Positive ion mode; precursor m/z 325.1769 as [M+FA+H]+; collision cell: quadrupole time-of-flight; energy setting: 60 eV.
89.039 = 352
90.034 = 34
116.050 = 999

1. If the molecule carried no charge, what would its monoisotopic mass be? 278.1630
2. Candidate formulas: C12H23FN2O4 (-0.1 ppm), C14H27ClO3 (-2.6 ppm), C15H22N2O3 (+4.0 ppm), C10H23ClN6O (+7.0 ppm); 13 CHNOPSFCl formulas within 10 ppm
3. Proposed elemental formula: C15H22N2O3
4. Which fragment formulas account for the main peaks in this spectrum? 116.050 C8H6N+, 89.039 C7H5+
5. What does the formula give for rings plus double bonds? 6
6. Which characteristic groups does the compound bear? methoxy; urea; benzene ring; morpholine
7. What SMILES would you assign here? COCC1CN(C(=O)NCc2ccccc2C)CCO1
